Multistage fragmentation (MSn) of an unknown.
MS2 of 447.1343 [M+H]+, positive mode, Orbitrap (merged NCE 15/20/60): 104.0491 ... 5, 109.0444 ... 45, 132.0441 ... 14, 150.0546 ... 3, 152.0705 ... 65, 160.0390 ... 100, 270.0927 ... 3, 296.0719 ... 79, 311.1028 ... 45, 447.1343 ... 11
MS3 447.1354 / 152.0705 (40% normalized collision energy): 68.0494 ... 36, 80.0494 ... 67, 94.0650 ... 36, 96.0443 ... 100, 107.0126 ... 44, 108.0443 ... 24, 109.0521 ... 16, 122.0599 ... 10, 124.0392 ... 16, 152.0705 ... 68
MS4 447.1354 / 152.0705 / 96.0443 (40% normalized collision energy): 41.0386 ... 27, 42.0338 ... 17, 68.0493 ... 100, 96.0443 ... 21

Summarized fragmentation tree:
C25H20FN2O5+, minus C17H10FNO3 gives C8H10NO2+, minus C3H4O gives C5H6NO+
FORMULA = C25H19FN2O5
SMILES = O=C(Cc1ccc(F)cc1)Nc1c(C(=O)Nc2ccc3c(c2)OCCO3)oc2ccccc12
